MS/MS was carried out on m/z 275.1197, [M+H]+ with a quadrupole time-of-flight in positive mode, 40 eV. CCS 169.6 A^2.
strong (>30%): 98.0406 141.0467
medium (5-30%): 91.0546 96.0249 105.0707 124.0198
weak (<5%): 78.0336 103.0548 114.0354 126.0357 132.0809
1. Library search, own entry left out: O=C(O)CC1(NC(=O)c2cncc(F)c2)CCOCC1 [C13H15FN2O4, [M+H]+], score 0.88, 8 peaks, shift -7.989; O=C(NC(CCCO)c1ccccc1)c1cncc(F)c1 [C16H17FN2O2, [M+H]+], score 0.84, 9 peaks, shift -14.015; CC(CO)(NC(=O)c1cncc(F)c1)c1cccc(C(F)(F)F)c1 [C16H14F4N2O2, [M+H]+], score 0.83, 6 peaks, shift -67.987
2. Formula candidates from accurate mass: C15H15FN2O2 (+2.4 ppm), C12H19ClF4 (+4.7 ppm), C7H20ClFN6S (-6.7 ppm); 25 CHNOPSFCl formulas within 10 ppm
3. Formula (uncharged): C15H15FN2O2
4. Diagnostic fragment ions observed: 91.0546 = benzyl/tropylium
5. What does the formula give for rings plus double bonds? 9
6. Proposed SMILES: C(CO)C(NC(=O)c1cncc(F)c1)c1ccccc1
